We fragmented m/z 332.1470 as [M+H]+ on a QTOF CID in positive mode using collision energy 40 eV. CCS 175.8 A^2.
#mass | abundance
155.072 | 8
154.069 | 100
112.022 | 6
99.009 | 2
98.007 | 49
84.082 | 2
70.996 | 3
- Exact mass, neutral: 331.1388
- What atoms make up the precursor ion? C14H26N3O2S2+
- Based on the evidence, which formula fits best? C14H25N3O2S2
- Compute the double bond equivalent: 4
- Structural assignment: CC(C)(C)c1nc(CNC2CCN(S(C)(=O)=O)CC2)cs1
